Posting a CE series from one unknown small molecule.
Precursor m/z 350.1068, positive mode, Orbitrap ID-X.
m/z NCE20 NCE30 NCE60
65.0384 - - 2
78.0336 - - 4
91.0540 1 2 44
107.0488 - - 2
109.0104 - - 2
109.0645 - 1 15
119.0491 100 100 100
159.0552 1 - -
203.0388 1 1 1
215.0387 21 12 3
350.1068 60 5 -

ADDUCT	[M+H]+
FRAGMENTS	215.0387 C10H7N4S+, 119.0491 C8H7O+, 91.0540 C7H7+
FORMULA	C18H15N5OS
SMILES	c1cc(-c2ccsc2)nn2c(CNC(=O)c3ccccc3C)nnc12
